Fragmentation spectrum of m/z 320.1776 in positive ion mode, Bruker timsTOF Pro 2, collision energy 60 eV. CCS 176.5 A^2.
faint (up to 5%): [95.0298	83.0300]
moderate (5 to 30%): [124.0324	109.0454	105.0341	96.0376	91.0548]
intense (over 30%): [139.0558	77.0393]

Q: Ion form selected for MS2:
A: [M+H]+
Q: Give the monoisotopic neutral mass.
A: 319.1696
Q: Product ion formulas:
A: 139.0558 C8H8FO+; 109.0454 C7H6F+; 96.0376 C6H5F+
Q: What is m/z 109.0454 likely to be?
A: C7H6F+
Q: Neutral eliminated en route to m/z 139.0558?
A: C9H15N3O
Q: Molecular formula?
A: C17H22FN3O2
Q: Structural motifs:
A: methoxy; tertiary amine; benzene ring; morpholine; pyrazole; aryl fluoride
Q: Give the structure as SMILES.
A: COc1ccc(CN2CCOCC2c2c(C)n[nH]c2C)cc1F
